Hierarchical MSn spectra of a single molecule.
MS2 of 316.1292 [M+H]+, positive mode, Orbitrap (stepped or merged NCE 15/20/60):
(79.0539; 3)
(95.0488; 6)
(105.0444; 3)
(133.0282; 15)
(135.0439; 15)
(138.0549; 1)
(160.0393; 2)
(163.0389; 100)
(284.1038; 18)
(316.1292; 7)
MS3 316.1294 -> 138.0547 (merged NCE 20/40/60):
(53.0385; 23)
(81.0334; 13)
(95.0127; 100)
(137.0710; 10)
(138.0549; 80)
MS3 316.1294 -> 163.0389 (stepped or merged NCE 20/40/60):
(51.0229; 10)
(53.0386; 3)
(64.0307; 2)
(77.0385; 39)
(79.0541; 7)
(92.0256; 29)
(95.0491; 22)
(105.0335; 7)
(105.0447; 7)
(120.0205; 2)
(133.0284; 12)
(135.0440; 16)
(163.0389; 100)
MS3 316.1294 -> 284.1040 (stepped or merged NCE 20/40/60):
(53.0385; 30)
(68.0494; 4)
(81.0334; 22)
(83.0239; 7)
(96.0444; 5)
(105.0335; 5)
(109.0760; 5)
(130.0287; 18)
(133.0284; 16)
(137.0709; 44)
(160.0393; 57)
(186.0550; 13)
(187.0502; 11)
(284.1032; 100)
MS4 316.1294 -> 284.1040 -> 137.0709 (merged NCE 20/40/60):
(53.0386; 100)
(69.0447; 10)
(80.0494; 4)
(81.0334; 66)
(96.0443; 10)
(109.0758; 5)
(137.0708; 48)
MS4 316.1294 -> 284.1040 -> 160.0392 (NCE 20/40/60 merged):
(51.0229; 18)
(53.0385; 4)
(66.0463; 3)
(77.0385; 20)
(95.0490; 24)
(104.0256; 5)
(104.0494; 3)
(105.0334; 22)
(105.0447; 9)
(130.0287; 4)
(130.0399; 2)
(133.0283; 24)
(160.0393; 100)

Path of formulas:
C16H18N3O4+ -(C7H11N3O)-> C9H7O3+
C16H18N3O4+ -(CH4O)-> C15H14N3O3+ -(C8H5NO2)-> C7H9N2O+
C16H18N3O4+ -(CH4O)-> C15H14N3O3+ -(C6H8N2O)-> C9H6NO2+
FORMULA: C16H17N3O4
SMILES: COC(=O)c1ccccc1C(=O)N1CCCC1c1nc(C)no1
